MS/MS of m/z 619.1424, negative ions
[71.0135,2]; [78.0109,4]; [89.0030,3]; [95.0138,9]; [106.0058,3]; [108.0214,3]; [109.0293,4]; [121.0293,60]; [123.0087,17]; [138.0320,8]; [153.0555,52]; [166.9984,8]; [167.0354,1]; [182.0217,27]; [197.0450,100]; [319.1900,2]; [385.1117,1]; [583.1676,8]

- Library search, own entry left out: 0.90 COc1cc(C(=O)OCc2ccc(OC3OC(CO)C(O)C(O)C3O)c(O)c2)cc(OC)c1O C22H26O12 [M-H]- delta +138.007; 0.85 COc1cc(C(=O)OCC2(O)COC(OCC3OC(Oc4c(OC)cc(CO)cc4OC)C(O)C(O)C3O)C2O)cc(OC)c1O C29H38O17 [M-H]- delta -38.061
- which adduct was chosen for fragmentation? [M+Cl]-
- Monoisotopic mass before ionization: 584.1741
- Determine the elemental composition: C26H32O15
- Annotated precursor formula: C26H32ClO15-
- What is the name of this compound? Seguinoside F
- Enter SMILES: O(CC1(O)COC(OC2C(Oc3ccc(O)cc3)OC(CO)C(O)C2O)C1O)C(=O)c1cc(OC)c(O)c(OC)c1
- Instrument: Orbitrap ID-X, MSn scans merged into one pseudo-MS2
- Collision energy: merged NCE 15/20/40/60
